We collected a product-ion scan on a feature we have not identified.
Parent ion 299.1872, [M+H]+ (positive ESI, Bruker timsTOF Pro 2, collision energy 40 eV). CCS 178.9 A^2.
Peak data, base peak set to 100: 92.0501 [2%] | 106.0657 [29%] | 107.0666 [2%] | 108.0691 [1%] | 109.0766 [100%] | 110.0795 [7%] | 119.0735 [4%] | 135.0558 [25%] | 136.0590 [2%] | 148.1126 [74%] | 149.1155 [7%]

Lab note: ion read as [M+H]+, so M = 299.1872 - 1.0073 = 298.1799 Da.
There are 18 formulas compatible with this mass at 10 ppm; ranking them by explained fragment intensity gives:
C17H22N4O +1.9 ppm, 93%
C14H23FN4O2 -1.9 ppm, 93%
C15H27N2O2P -3.7 ppm, 93%
Coverage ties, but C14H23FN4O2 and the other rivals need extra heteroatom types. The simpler C17H22N4O is right (+1.9 ppm; RDBE 9).
Working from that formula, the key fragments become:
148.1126 C10H14N+, loss of C7H9N3O
135.0558 C7H7N2O+, loss of C10H16N2
119.0735 C8H9N+, loss of C9H14N3O
109.0766 C6H9N2+, loss of C11H14N2O
106.0657 C7H8N+, loss of C10H15N3O
Substructures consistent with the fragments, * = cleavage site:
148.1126 *Cc1ccc(NCCC)cc1
135.0558 *C(=O)Nc1ccncc1C
109.0766 *Nc1ccncc1C
The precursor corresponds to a C17H22N4O species with structure CCCNc1ccc(CNC(=O)Nc2ccncc2C)cc1.
